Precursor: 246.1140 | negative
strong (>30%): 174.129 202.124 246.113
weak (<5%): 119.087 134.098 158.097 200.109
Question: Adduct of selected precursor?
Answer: [M-H]-
Question: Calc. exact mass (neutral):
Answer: 247.1208
Question: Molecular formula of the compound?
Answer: C14H17NO3
Question: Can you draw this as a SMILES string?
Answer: CC(C)c1ccc(N2CCC(C(=O)O)C2=O)cc1
Question: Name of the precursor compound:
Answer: 2-oxo-1-[4-(propan-2-yl)phenyl]pyrrolidine-3-carboxylic acid
Question: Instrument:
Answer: Bruker timsTOF Pro 2
Question: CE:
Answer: 20/40/60 eV combined
Question: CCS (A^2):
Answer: 163.0
